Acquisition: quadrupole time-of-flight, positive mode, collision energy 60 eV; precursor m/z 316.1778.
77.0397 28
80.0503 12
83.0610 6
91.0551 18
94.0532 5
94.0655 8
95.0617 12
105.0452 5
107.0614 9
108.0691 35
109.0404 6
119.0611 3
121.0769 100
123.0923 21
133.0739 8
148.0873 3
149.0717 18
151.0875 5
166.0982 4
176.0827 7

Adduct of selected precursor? [M+H]+
Molecular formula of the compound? C16H21N5O2
Neutral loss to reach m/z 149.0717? C8H13N3O
Unsaturation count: 9
Best-matching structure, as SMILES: CCc1nnc(C)cc1C(=O)NC1CCOC1c1ccnn1C
